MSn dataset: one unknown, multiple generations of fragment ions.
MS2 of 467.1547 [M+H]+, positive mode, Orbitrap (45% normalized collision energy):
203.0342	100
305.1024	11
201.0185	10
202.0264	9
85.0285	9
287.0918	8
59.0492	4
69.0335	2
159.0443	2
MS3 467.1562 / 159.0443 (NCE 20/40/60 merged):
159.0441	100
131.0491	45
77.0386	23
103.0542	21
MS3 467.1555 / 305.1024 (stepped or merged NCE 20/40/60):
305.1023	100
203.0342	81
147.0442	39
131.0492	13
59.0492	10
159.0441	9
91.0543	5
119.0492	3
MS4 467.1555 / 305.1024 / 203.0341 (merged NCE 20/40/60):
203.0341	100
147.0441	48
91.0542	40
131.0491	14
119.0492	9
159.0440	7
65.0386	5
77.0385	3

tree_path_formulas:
C22H27O11+, minus C12H20O9 gives C10H7O2+
C22H27O11+, minus C6H10O5 gives C16H17O6+, minus C5H10O2 gives C11H7O4+
{"formula": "C22H26O11", "class": "Furanocoumarins", "smiles": "CC(C)(OC1OC(CO)C(O)C(O)C1O)C(O)COc1c2ccoc2cc2oc(=O)ccc12"}
